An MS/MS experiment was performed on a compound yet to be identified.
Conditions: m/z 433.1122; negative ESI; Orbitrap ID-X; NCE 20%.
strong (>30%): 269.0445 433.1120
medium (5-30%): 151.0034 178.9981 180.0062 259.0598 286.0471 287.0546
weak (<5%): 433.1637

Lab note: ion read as [M-H]-, so M = 433.1122 + 1.0073 = 434.1195 Da.
Within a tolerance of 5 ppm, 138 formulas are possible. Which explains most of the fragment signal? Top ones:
C18H22N6O3S2 0.0 ppm, 100%
C20H25F3O3S2 -0.6 ppm, 100%
C21H22O10 -4.2 ppm, 100%
Coverage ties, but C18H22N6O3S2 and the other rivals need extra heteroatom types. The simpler C21H22O10 is right (-4.2 ppm; RDBE 11).
The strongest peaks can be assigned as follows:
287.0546 C15H11O6-, loss of an anhydro-deoxyhexose (C6H10O4)
286.0471 C15H10O6-, loss of C6H11O4
269.0445 C15H9O5-, loss of C6H12O5
178.9981 C8H3O5-, loss of C13H18O5
151.0034 C7H3O4-, loss of C14H18O6
Pieces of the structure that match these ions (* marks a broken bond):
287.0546 *OC1C(=O)c2c(O)cc(O)cc2OC1c1ccc(O)cc1
286.0471 *OC1C(=O)c2c(O)cc(O)cc2OC1c1ccc(O)cc1
269.0445 *C1C(=O)c2c(O)cc(O)cc2OC1c1ccc(O)cc1
151.0034 *Oc1cc(O)cc(O)c1C(*)=O
The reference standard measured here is Engeletin, C21H22O10, CC1OC(OC2C(=O)c3c(O)cc(O)cc3OC2c2ccc(O)cc2)C(O)C(O)C1O.
Chemical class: Phenylpropanoids and polyketides > Flavonoids > Flavonoid glycosides
Where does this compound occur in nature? Vitis vinifera, Smilax glabra and 3 more
